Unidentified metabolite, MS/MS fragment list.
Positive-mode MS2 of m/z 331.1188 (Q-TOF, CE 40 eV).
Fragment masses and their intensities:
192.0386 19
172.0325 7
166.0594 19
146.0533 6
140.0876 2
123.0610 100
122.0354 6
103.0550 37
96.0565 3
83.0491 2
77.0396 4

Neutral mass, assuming [M+H]+: 331.1188 - 1.0073 = 330.1115 Da.
Elemental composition C14H14F4N4O (+3.5 ppm, RDBE 8), picked from 65 formulas within 10 ppm.
Proposed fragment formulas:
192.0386 C6H5F3N3O+, loss of C8H10FN
172.0325 C6H4F2N3O+, loss of C8H11F2N
166.0594 C5H7F3N3+, loss of C9H8FNO
123.0610 C8H8F+, loss of C6H7F3N4O
122.0354 C5H4N3O+, loss of C9H11F4N
Explained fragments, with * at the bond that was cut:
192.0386 *C(=O)Nc1ccn(CC(F)(F)F)n1
166.0594 *Nc1ccn(CC(F)(F)F)n1
123.0610 *CCc1cccc(F)c1
122.0354 *Cn1ccc(NC(*)=O)n1
Result: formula C14H14F4N4O, SMILES O=C(NCCc1cccc(F)c1)Nc1ccn(CC(F)(F)F)n1
